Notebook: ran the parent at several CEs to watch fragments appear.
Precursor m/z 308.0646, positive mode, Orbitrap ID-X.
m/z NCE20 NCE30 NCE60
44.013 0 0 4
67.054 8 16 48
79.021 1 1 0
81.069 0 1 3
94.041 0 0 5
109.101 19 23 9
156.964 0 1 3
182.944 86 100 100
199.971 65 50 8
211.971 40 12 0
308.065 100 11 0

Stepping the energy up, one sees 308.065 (C15H19BrNO+) lose its lead to 182.944 (C7H4BrO+).
PRECURSOR_TYPE: [M+H]+. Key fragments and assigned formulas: 211.971 C8H7BrNO+, 199.971 C7H7BrNO+, 182.944 C7H4BrO+, 109.101 C8H13+, 67.054 C5H7+. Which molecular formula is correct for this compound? C15H18BrNO. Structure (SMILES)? O=C(NCCC1=CCCCC1)c1ccccc1Br.
